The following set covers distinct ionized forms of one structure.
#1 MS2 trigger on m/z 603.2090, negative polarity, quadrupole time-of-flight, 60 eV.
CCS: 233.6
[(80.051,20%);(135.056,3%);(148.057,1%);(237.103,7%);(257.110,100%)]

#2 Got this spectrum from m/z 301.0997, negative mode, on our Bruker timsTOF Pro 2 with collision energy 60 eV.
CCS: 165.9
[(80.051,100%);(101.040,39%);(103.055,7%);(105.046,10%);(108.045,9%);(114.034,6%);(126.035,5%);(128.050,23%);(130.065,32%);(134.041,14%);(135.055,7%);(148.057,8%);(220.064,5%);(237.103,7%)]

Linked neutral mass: 302.1081 from 603.2090 as [2M-H]-; 302.1070 from 301.0997 as [M-H]-
Question: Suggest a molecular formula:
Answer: C16H15FN2O3
Question: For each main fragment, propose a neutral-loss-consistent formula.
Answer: from the [2M-H]- precursor, 257.110 C15H14FN2O-; 237.103 C15H13N2O-; 80.051 C5H6N-
Question: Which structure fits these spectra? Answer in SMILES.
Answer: Cc1[nH]ccc1C(=O)N1CCc2cc(F)c(C(=O)O)cc2C1
